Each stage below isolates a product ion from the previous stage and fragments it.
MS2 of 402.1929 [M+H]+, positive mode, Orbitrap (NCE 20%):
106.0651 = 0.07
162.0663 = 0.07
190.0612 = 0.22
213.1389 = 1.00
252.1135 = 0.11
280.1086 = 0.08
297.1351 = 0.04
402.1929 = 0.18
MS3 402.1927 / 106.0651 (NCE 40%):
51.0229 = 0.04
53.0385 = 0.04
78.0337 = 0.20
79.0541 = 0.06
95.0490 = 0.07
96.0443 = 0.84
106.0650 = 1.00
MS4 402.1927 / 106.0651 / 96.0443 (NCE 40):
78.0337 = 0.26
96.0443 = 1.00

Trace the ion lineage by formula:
C23H24N5O2+, minus C16H16N4O2 gives C7H8N+
Neutral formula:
C23H23N5O2
Report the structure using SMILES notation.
Cc1nc2cc[nH]n2c(=O)c1CC(=O)N(Cc1ccccc1)C(C)c1ccccn1
